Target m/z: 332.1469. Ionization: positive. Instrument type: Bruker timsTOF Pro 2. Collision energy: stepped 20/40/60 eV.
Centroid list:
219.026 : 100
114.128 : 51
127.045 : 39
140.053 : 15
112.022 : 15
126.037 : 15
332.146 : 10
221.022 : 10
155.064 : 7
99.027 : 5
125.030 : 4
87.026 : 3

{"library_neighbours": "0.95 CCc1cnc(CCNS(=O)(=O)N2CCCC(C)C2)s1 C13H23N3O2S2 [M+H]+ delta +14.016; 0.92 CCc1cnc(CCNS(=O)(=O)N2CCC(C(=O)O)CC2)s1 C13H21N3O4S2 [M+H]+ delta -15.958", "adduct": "[M+H]+", "formula": "C14H25N3O2S2", "fragments": "219.026 C7H11N2O2S2+, 127.045 C6H9NS+, 114.128 C7H16N+", "smiles": "CCc1cnc(CCNS(=O)(=O)N2CC(C)CC(C)C2)s1"}
